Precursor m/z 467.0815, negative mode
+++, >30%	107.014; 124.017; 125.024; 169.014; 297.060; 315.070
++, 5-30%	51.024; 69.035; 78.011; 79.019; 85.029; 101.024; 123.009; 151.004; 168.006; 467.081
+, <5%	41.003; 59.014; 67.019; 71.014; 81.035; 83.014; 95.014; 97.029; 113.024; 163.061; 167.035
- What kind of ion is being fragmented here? [M-H]-
- Composition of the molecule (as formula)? C20H20O13
- Formula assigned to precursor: C20H19O13-
- Which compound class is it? Benzene and substituted derivatives / Benzoic acids and derivatives
- Metabolite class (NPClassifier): Shikimates and Phenylpropanoids > Phenolic acids (C6-C1)
- Annotation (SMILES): O=C(OCC1OCC(OC(=O)c2cc(O)c(O)c(O)c2)C(O)C1O)c1cc(O)c(O)c(O)c1
- Title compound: Ginnalin a
- Instrument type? Orbitrap ID-X, MSn scans merged into one pseudo-MS2
- Collision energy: stepped or merged NCE 20/40/45/60
